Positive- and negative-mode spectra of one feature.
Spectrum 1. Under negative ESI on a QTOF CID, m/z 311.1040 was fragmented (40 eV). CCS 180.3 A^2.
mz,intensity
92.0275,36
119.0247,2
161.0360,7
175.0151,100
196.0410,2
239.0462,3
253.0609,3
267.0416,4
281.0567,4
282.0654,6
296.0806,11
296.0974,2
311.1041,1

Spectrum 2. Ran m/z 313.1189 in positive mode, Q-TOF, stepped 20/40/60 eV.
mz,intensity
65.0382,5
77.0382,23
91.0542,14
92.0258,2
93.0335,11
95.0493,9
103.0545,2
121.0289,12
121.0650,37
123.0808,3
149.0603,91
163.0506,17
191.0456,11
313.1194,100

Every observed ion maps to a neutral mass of 312.1113 from 311.1040 as [M-H]-; 312.1116 from 313.1189 as [M+H]+.
formula	C17H16N2O4
fragments	from the [M+H]+ precursor, 163.0506 C8H7N2O2+, 149.0603 C9H9O2+, 121.0650 C8H9O+, 91.0542 C7H7+, 77.0382 C6H5+
smiles	CCOc1cccc(C(=O)Nc2ccc3c(c2)oc(=O)n3C)c1
name	3-ethoxy-N-(3-methyl-2-oxo-2,3-dihydro-1,3-benzoxazol-6-yl)benzamide
